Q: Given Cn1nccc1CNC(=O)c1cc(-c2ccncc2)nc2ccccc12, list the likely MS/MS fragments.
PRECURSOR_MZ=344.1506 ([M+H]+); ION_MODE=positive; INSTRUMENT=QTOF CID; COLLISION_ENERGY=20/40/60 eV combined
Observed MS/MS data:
m/z | 344.1508 | 262.0979 | 250.0977 | 232.0877 | 206.0842 | 205.0768 | 179.0726 | 95.0606
relative abundance | 100 | 12 | 19 | 12 | 44 | 33 | 4 | 28
CCS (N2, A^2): 189.8
